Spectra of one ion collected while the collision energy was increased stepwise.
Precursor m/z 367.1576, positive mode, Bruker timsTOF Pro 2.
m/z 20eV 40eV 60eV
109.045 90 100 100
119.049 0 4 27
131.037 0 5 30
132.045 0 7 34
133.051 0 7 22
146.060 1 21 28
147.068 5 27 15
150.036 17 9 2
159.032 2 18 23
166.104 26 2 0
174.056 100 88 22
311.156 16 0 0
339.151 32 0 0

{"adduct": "[M+H]+", "fragments": "166.104 C10H13FN+; 133.051 C6H5N4+; 109.045 C7H6F+", "formula": "C20H19FN4O2", "smiles": "COc1cccc(-n2cc(C(=O)N3CC(C)(c4ccccc4F)C3)nn2)c1"}
